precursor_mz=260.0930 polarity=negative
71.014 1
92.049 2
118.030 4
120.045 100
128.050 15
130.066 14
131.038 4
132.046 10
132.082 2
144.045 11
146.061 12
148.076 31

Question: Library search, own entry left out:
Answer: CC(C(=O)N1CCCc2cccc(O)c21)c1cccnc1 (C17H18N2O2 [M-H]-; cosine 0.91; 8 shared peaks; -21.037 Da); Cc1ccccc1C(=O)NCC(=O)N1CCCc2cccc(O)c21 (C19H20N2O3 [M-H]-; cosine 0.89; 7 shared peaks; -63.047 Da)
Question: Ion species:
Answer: [M-H]-
Question: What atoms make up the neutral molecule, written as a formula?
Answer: C14H15NO4
Question: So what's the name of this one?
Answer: rac-(1R,2R)-2-(8-hydroxy-1,2,3,4-tetrahydroquinoline-1-carbonyl)cyclopropane-1-carboxylic acid
Question: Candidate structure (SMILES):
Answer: O=C(O)C1CC1C(=O)N1CCCc2cccc(O)c21
Question: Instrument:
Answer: Bruker timsTOF Pro 2
Question: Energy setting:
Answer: 60 eV
Question: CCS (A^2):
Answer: 157.3
